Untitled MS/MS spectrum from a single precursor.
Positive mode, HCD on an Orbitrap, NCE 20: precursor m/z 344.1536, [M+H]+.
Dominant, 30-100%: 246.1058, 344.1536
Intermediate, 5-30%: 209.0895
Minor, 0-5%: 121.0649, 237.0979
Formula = C17H21N5OS
Smiles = CCc1nc(C2CCCCN2c2ncnc3sc(C)c(C)c23)no1
